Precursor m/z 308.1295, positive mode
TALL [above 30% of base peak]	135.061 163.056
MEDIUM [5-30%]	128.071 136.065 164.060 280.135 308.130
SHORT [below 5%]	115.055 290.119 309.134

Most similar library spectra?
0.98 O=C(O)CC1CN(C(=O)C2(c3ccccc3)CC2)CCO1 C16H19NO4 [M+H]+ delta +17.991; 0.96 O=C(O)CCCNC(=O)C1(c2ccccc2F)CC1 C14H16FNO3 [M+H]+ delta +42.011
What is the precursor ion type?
[M+H]+
Formula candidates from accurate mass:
C16H18FNO4 (+0.8 ppm), C12H17N7OS (+2.3 ppm), C9H15F2N7O3 (+5.8 ppm), C10H20F3NO6 (-6.7 ppm); 35 CHNOPSFCl formulas within 10 ppm
From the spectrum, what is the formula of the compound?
C16H18FNO4
The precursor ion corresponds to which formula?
C16H19FNO4+
Exercise: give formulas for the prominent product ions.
163.056 C10H8FO+; 135.061 C9H8F+; 128.071 C6H10NO2+
Please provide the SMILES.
O=C(O)CC1CN(C(=O)C2(c3cccc(F)c3)CC2)CCO1
MS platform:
Bruker timsTOF Pro 2
Which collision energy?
20 eV
CCS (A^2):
166.2
